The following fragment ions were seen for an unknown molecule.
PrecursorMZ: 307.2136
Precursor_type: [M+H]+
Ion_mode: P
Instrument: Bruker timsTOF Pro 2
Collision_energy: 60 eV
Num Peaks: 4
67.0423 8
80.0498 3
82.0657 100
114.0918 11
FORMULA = C16H26N4O2
GROUPS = amide, methoxy, tertiary amine, piperidine, pyrrolidine, pyrazole
SMILES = COC1CC(C(=O)N2CCC(Cn3cccn3)CC2)N(C)C1
